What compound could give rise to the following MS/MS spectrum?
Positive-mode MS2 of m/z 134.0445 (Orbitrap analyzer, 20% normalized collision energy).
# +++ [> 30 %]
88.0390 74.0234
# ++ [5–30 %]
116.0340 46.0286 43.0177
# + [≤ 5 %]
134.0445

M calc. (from [M+H]+): 134.0445 - 1.0073 = 133.0372 Da
The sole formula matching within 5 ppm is C4H7NO4, at -2.1 ppm with RDBE 2.
Diagnostic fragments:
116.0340 C4H6NO3+, loss of water (H2O)
88.0390 C3H6NO2+, loss of formic acid (or H2O + CO) (CH2O2)
74.0234 C2H4NO2+, loss of acetic acid (C2H4O2)
46.0286 CH4NO+, loss of C3H4O3
43.0177 C2H3O+, loss of C2H5NO3
Which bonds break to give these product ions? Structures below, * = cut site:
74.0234 *C(N)C(=O)O
Everything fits L-aspartic acid, C4H7NO4, SMILES NC(CC(=O)O)C(=O)O.
Biosynthetic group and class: Amino acids and Peptides > Small peptides > Aminoacids
